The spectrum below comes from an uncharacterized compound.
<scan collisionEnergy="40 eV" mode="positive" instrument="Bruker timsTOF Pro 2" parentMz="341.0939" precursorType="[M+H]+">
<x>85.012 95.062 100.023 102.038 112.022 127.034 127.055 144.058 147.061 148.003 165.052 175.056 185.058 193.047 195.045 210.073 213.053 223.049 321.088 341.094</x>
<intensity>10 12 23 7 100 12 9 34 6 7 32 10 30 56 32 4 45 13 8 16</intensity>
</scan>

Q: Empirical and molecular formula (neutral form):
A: C16H15F3N2OS
Q: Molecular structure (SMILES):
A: Cc1ncsc1CNC(=O)C1CC1c1cccc(C(F)(F)F)c1
